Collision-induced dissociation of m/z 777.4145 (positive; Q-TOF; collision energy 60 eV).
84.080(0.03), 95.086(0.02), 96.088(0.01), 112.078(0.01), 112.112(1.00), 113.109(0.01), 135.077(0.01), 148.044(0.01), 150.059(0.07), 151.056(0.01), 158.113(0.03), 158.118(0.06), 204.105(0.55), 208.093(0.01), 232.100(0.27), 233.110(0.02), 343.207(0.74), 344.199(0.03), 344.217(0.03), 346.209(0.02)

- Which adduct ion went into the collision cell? [2M+H]+
- Formula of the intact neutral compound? C18H32N2O5S
- Fragment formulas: 232.100 C10H18NO3S+; 204.105 C9H18NO2S+; 158.118 C8H16NO2+; 150.059 C5H12NO2S+; 112.112 C7H14N+
- What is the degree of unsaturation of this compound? 4
- Propose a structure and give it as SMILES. CCCCS(=O)(=O)N1CCC(C(=O)NC2(C(=O)O)CCC(C)CC2)CC1
